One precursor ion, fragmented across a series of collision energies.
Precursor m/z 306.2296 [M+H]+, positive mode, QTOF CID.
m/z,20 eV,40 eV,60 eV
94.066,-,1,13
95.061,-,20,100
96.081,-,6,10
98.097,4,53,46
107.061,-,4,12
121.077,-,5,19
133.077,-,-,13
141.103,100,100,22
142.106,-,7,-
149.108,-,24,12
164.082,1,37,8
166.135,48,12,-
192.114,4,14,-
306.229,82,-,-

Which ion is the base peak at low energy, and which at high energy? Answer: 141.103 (C7H13N2O+) and 95.061 (C5H7N2+), respectively.
formula: C16H27N5O
smiles: Cc1n[nH]cc1C1CCN(C(=O)NC2CCN(C)CC2)CC1
